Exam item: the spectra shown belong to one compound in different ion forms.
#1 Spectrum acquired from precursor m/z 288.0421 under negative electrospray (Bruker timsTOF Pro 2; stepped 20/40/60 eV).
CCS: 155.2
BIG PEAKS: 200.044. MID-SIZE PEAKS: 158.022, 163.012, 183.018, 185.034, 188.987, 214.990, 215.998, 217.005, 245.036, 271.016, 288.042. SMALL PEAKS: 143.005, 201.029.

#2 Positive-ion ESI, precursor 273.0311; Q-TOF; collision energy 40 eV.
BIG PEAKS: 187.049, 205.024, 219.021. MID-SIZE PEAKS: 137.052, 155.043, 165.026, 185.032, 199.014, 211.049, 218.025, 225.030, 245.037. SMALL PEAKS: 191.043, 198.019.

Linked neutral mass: 289.0494 from 288.0421 as [M-H]-, 289.0504 from 273.0311 as [M+H-NH3]+
Formula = C11H10F3N3OS
Fragments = from the [M+H-NH3]+ precursor, 245.037 C10H8F3N2S+, 219.021 C8H6F3N2S+, 218.025 C9H7F3NS+, 205.024 C10H6FN2S+, 187.049 C8H6F3N2+
Name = 2-{[3-cyano-6-methyl-4-(trifluoromethyl)pyridin-2-yl]sulfanyl}propanamide
Smiles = c1(C#N)c(C(F)(F)F)cc(C)nc1SC(C)C(N)=O
